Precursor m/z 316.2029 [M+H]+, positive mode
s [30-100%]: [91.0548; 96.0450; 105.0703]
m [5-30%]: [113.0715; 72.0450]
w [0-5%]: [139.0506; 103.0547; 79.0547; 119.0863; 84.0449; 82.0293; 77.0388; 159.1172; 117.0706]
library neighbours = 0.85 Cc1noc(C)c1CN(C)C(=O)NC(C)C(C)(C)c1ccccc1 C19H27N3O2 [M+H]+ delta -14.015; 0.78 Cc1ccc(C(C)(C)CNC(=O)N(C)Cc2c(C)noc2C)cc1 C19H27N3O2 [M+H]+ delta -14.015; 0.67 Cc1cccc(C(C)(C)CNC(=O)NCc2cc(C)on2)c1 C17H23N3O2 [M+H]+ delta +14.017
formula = C18H25N3O2
diagnostic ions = 91.0548 = benzyl/tropylium
rdbe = 8
smiles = c1ccccc1CC(CNC(=O)NCc1cc(C)no1)C(C)C
instrument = Bruker timsTOF Pro 2
collision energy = 40 eV
ccs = 173.8
